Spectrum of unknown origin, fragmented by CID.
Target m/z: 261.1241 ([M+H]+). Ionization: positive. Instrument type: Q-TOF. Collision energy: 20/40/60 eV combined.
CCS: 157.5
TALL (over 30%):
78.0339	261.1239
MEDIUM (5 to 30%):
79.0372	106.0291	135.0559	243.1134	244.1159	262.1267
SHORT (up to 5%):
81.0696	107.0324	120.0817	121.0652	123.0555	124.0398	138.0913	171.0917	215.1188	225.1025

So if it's [M+H]+, the molecule itself is 261.1241 - 1.0073 = 260.1168 Da.
Against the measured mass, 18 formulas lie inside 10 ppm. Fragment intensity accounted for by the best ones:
C7H16N8OS +0.2 ppm, 83%
C14H16N2O3 +2.8 ppm, 87%
C8H17N6O2P +6.8 ppm, 86%
C7H13FN8O2 +8.7 ppm, 71%
Fragments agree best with C14H16N2O3, which has 8 rings plus double bonds and a +2.8 ppm error.
Fragment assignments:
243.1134 C14H15N2O2+, loss of water (H2O)
135.0559 C7H7N2O+, loss of C7H10O2
106.0291 C6H4NO+, loss of C8H13NO2
78.0339 C5H4N+, loss of C9H13NO3
Verdict: rac-(3R,4R)-4-cyclopropyl-1-(pyridine-2-carbonyl)pyrrolidine-3-carboxylic acid, formula C14H16N2O3, SMILES O=C(O)C1CN(C(=O)c2ccccn2)CC1C1CC1.
The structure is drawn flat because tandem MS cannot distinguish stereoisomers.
